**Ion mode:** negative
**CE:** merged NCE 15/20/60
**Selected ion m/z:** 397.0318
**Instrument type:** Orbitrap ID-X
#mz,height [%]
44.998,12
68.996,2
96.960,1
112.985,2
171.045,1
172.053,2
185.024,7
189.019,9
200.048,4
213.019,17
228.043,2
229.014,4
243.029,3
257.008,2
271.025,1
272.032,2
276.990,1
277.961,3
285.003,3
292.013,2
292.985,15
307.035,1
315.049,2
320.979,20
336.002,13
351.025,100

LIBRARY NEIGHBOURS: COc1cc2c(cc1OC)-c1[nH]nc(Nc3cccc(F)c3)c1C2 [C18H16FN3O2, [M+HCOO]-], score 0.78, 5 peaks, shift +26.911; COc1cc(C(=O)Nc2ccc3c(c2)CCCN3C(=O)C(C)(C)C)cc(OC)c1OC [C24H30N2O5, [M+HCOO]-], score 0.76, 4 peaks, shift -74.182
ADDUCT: [M+HCOO]-
FORMULA: C16H13ClO7
FRAGMENTS: 351.025 C16H12ClO7-, 320.979 C14H6ClO7-, 213.019 C12H5O4-
NEUTRAL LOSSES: CH2O2 (formic acid from the adduct) to 351.025
RDBE: 10
CLASS: Phenylpropanoids and polyketides > Isocoumarins and derivatives
NP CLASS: Shikimates and Phenylpropanoids > Coumarins > Isocoumarins
GROUPS: ketone; phenol; alcohol; methoxy; benzene ring
SMILES: COC1=C(Cl)C(C)(O)c2c(oc(=O)c3c(O)cc(OC)cc23)C1=O
NAME: (1R)-2-chloro-1,7-dihydroxy-3,9-dimethoxy-1-methylbenzo[c]chromene-4,6-dione
REPORTED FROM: Rhizopycnis vagum
